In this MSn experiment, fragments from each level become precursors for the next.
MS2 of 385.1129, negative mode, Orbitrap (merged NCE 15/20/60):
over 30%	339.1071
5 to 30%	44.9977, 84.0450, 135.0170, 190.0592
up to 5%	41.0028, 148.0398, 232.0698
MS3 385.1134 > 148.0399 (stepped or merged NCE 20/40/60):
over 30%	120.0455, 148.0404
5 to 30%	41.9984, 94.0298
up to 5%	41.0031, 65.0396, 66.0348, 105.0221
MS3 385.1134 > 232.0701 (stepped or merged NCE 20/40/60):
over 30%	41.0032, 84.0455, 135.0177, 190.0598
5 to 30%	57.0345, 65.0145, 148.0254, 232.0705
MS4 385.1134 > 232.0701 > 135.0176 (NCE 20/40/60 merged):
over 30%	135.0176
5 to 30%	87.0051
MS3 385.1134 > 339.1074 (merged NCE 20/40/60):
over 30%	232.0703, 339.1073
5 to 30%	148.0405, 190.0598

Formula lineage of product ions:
C16H16F3N4O4- -(C8H10F3N3O2)-> C8H6NO2-
C16H16F3N4O4- -(C7H7NO3)-> C9H9F3N3O- -(C5H7NO)-> C4H2F3N2-
C16H16F3N4O4- -(CH2O2)-> C15H14F3N4O2-
What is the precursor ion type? [M+HCOO]-. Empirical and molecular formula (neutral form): C15H15F3N4O2. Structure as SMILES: O=C(CCc1ccc(=O)[nH]c1)N1CCn2nc(C(F)(F)F)cc2C1.
